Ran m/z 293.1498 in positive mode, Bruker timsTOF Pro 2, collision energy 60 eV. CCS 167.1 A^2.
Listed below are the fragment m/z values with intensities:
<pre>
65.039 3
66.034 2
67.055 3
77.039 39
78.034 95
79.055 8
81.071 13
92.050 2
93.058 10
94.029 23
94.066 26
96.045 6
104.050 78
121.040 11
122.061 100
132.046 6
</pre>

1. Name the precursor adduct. [M+H]+
2. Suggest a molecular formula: C15H20N2O4
3. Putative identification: 4-(3-ethoxypyridine-2-amido)cyclohexane-1-carboxylic acid
4. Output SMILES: CCOc1cccnc1C(=O)NC1CCC(C(=O)O)CC1
